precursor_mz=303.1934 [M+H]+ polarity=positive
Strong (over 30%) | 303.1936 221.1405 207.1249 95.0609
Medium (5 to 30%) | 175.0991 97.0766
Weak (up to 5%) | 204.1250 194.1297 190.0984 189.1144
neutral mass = 302.1855
formula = C15H22N6O
fragments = 221.1405 C11H17N4O+; 207.1249 C10H15N4O+; 95.0609 C5H7N2+
groups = methoxy; tertiary amine; pyrrolidine; imidazole
smiles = COC1CC(c2nc(C3CC3)n[nH]2)N(Cc2cncn2C)C1
instrument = Bruker timsTOF Pro 2
collision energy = 20 eV
ccs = 174.1
